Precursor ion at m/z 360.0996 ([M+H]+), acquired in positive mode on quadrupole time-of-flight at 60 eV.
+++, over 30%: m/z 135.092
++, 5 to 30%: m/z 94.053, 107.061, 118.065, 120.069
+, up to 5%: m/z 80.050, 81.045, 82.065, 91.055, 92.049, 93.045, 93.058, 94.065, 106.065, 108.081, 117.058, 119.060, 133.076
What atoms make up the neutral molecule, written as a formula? C15H16F3N3O2S. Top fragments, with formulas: 135.092 C8H11N2+; 120.069 C7H8N2+; 118.065 C8H8N+; 107.061 C6H7N2+; 94.053 C5H6N2+. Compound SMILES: N(C)(Cc1cn2c(n1)CCCC2)S(=O)(=O)c1ccc(F)c(F)c1F. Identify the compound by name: 2,3,4-trifluoro-N-({5H,6H,7H,8H-imidazo[1,2-a]pyridin-2-yl}methyl)-N-methylbenzene-1-sulfonamide.
